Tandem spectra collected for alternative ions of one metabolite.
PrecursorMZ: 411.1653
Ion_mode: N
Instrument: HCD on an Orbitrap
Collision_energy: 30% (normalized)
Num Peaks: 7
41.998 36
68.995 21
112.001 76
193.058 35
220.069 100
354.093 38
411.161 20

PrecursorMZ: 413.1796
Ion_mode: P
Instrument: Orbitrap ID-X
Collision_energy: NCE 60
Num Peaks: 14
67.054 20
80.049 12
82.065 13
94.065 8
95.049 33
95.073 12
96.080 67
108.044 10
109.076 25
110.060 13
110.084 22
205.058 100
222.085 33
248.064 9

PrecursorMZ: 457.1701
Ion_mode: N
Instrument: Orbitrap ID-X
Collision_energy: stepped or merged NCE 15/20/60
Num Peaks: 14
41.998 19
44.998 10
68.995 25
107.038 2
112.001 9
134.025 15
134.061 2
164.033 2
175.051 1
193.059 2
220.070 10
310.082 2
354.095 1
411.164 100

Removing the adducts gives 412.1726 from 411.1653 as [M-H]-, 412.1723 from 413.1796 as [M+H]+, 412.1719 from 457.1701 as [M+HCOO]-.
1. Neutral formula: C19H23F3N4O3
2. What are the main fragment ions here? from the [M+H]+ precursor, 222.085 C8H11F3N3O+, 205.058 C8H8F3N2O+, 109.076 C6H9N2+, 96.080 C6H10N+, 95.049 C6H7O+
3. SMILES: CCCCOc1ccc(NC(=O)N2CCC(c3nnc(C(F)(F)F)o3)CC2)cc1
